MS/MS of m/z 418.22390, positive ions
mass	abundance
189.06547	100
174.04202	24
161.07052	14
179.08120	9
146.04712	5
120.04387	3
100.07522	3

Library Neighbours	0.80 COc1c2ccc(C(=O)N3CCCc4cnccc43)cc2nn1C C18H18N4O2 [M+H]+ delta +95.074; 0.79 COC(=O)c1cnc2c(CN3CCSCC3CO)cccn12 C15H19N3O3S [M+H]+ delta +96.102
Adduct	[M+H]+
Formula	C24H27N5O2
Precursor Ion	C24H28N5O2+
Fragments	189.06547 C10H9N2O2+, 161.07052 C9H9N2O+
Smiles	COc1c2ccc(C(=O)N3CC(n4c(C(C)(C)C)nc5ccccc54)C3)cc2nn1C
Instrument	Orbitrap ID-X
Collision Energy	NCE 60
